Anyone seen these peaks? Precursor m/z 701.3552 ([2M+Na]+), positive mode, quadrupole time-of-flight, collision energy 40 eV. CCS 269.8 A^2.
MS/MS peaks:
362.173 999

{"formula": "C21H25NO3", "fragments": "362.173 C21H25NNaO3+"}
